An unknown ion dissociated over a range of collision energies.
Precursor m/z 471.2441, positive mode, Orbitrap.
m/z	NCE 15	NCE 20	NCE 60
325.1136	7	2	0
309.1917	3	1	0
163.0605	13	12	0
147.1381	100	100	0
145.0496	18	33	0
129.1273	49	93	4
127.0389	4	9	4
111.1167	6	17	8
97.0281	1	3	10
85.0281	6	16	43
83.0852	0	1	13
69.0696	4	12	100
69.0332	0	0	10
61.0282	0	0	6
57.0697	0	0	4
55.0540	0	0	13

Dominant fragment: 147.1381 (C8H19O2+) at low energy, 69.0696 (C5H9+) at high energy.
1. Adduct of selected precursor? [M+H]+
2. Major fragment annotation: 163.0605 C6H11O5+; 147.1381 C8H19O2+; 145.0496 C6H9O4+; 129.1273 C8H17O+; 111.1167 C8H15+; 85.0281 C4H5O2+; 83.0852 C6H11+; 69.0696 C5H9+
3. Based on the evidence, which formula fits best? C20H38O12
4. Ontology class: Lipids and lipid-like molecules > Fatty Acyls > Fatty acyl glycosides
5. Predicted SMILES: CC(C)CCC(O)CCOC1OC(CO)C(O)C(O)C1OC1OC(CO)C(O)C(O)C1O
